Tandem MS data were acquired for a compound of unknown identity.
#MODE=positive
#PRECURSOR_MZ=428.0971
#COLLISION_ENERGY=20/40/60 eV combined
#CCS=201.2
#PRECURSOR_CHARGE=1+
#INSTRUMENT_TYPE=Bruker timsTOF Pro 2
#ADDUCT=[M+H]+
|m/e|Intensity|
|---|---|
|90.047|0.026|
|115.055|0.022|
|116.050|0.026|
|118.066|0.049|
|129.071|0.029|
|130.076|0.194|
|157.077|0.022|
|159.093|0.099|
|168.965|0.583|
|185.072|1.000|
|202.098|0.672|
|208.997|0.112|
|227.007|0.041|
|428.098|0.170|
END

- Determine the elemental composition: C21H22BrN3O2
- Compound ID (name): N-[1-(4-bromophenyl)-3-hydroxy-2-methylpropyl]-5-methyl-1-phenyl-1H-pyrazole-4-carboxamide
- Canonical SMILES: Cc1c(C(=O)NC(c2ccc(Br)cc2)C(C)CO)cnn1-c1ccccc1
